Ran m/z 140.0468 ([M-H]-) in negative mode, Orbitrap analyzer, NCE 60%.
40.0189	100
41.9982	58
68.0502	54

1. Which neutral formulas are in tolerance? C5H7N3O2 (+1.8 ppm)
2. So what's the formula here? C5H7N3O2
3. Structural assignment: CCn1nncc1C(=O)O
4. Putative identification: 1-ETHYL-1H-1,2,3-TRIAZOLE-5-CARBOXYLIC ACID
